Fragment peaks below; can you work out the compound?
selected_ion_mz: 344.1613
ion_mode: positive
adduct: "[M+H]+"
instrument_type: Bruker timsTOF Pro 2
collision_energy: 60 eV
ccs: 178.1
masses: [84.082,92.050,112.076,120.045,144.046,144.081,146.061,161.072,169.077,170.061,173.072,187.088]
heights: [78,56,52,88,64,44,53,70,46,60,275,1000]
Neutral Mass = 343.1532
Precursor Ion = C18H22N3O4+
Fragments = 187.088 C11H11N2O+, 173.072 C10H9N2O+, 161.072 C9H9N2O+, 120.045 C7H6NO+, 84.082 C5H10N+
Diagnostic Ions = 84.082 = tetrahydropyridinium (piperidine type)
Formula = C18H21N3O4
Rdbe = 10
Groups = carboxylic acid, amide, benzene ring, piperidine, pyrimidine
Smiles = O=C(O)C1CCCN(C(=O)CCCc2nc3ccccc3c(=O)[nH]2)C1
